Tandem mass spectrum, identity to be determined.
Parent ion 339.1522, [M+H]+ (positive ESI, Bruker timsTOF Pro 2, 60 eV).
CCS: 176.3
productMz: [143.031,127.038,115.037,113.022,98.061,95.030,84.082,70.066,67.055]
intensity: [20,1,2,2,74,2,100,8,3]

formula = C17H20F2N2O3
smiles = O=C1CCCC(C(=O)NC2CCCC2Oc2cc(F)cc(F)c2)N1
